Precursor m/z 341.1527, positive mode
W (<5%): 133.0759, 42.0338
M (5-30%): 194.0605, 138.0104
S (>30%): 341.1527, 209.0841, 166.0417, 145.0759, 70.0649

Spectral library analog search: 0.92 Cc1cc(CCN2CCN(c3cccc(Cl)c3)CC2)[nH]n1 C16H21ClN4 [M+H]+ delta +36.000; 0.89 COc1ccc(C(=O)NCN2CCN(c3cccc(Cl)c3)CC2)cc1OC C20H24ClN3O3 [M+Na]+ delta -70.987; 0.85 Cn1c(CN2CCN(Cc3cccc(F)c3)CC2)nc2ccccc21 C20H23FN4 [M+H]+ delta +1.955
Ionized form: [M+H]+
Empirical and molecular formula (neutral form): C19H21ClN4
Which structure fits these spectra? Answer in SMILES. Cn1c(CN2CCN(c3cccc(Cl)c3)CC2)nc2ccccc21
Which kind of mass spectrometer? Orbitrap ID-X
Which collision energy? merged NCE 20/30/60
